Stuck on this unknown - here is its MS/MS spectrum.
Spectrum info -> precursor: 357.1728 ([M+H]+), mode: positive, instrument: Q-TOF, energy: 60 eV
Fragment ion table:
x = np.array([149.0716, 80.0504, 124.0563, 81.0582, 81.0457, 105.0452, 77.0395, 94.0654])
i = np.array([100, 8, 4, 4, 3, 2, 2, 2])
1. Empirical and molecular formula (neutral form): C19H21FN4O2
2. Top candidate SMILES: CN(C(=O)c1cc(C2CC2)n(C)n1)C1CCN(c2ccccc2F)C1=O
